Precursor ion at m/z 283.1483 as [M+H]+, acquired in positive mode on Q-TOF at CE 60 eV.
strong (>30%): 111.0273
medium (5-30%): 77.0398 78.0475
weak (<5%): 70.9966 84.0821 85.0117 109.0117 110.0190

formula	C14H22N2O2S
smiles	Cc1ccsc1CNC(=O)CNC1CCOCC1C
